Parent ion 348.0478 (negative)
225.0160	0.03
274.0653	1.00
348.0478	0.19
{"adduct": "[M-H]-", "formula": "C15H15N3O3S2", "fragments": "225.0160 C9H9N2OS2-", "smiles": "Cc1sc2nc(SCC(=O)NCc3ccco3)[nH]c(=O)c2c1C", "instrument": "Orbitrap ID-X", "collision_energy": "20% (normalized)"}
